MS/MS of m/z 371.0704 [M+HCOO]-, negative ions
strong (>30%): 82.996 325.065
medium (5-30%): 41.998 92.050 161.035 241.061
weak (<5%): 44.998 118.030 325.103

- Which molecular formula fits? C17H14N2O3S
- Which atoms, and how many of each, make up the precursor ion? C18H15N2O5S-
- Annotate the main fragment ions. 325.065 C17H13N2O3S-, 241.061 C13H9N2O3-, 161.035 C8H5N2O2-, 92.050 C6H6N-, 82.996 C4H3S-, 41.998 CNO-
- Which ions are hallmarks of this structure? 41.998 = cyanate
- RDBE: 12
- Please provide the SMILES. O=C(NCc1ccco1)c1cccc(NC(=O)c2cccs2)c1
- MS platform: Orbitrap ID-X
- CE: merged NCE 15/20/60
